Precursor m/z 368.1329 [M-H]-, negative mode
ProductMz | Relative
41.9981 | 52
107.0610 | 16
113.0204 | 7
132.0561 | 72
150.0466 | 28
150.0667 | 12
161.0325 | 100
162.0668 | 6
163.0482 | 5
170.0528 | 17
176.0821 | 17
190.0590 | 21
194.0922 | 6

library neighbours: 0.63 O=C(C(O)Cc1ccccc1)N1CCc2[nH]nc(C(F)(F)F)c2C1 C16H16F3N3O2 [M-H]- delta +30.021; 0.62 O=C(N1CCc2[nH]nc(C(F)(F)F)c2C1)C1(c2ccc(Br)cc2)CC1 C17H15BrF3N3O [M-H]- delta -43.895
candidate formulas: C19H17F2N5O (+0.2 ppm), C19H25F2NS2 (+1.4 ppm), C16H18F3N5O2 (-2.9 ppm), C11H24N5O7P (-3.1 ppm); 40 CHNOPSFCl formulas within 5 ppm
formula: C16H18F3N5O2
groups: amide, pyrazole, trifluoromethyl
smiles: CC1Cc2c(C(=O)N3CCc4[nH]nc(C(F)(F)F)c4C3)n[nH]c2C(C)O1
instrument: Orbitrap ID-X
collision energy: NCE 60%
